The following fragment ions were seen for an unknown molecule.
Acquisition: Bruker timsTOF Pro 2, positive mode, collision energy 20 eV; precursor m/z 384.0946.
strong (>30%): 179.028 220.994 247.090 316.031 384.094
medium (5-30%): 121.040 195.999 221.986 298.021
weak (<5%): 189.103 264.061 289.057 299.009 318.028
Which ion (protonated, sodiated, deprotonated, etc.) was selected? [M+H]+
State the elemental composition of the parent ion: C20H19ClN3OS+
Write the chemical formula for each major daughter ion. 316.031 C15H11ClN3OS+, 298.021 C15H9ClN3S+, 220.994 C10H6ClN2S+, 195.999 C9H7ClNS+, 121.040 C6H5N2O+
Loss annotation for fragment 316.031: C5H8
What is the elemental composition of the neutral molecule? C20H18ClN3OS
How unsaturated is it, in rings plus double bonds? 13
Structure, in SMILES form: C1(N(C(=O)c2cnc(-c3ccccc3Cl)s2)c2ccccn2)CCCC1
